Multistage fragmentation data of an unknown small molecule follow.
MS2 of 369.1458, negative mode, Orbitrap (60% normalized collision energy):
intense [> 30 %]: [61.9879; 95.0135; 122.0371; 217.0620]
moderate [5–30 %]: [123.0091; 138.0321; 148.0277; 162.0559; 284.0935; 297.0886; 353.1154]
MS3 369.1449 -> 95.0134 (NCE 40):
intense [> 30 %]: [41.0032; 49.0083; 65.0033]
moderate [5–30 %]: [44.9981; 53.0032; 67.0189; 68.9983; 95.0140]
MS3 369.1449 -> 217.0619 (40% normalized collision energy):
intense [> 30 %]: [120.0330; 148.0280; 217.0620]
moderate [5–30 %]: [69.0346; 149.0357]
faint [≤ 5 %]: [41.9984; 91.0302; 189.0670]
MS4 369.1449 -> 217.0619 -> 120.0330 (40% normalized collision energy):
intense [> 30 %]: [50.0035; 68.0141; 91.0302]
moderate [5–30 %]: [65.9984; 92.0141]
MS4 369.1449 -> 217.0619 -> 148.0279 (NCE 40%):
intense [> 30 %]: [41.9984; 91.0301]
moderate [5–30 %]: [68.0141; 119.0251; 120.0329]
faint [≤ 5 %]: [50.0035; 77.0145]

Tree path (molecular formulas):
C20H21N2O5- -(C9H12O2)-> C11H9N2O3-
{"adduct": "[M-H]-", "formula": "C20H22N2O5", "smiles": "COc1cc(OC)cc(C(=O)Nc2ccc(N3CCCC3=O)c(OC)c2)c1"}
